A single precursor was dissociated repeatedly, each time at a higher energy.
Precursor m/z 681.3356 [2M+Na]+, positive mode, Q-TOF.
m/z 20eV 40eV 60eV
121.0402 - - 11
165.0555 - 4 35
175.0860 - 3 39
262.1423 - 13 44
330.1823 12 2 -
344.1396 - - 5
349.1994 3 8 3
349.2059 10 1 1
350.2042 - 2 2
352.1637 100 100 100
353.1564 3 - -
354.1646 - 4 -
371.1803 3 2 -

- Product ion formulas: 352.1637 C18H23N3NaO3+; 175.0860 C10H11N2O+; 165.0555 C9H9O3+; 121.0402 C6H5N2O+
- Candidate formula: C18H23N3O3
- Top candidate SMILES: c1(C(=O)N2CCCCC2Cn2cccn2)ccc(OC)c(OC)c1
